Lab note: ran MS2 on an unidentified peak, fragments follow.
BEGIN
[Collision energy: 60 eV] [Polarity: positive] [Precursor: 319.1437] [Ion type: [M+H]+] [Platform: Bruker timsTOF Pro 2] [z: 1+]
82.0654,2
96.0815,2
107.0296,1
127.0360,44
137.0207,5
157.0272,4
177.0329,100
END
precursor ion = C15H19F4N2O+
formula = C15H18F4N2O
smiles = FC(F)(F)c1ccc(F)c(CN2CCCC(CC(N)=O)C2)c1
